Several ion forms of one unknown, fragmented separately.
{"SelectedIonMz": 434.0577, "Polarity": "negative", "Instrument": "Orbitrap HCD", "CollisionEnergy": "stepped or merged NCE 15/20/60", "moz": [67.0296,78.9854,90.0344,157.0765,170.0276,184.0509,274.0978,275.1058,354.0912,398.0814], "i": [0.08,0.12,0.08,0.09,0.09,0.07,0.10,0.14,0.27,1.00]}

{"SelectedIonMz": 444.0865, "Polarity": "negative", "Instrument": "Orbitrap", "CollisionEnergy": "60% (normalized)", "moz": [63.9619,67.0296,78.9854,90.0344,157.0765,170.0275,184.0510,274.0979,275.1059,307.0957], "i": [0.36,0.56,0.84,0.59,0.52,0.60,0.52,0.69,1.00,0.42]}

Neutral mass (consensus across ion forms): 399.0883 from 434.0577 as [M+Cl]-, 399.0883 from 444.0865 as [M+HCOO]-
{"formula": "C19H17N3O5S", "fragments": "from the [M+Cl]- precursor, 398.0814 C19H16N3O5S-, 354.0912 C18H16N3O3S-, 274.0978 C17H12N3O-, 170.0276 C7H8NO2S-, 78.9854 CH3O2S-", "smiles": "CS(=O)(=O)c1cc(NC(=O)c2ccc(Cn3cccn3)cc2)cc(C(=O)O)c1"}
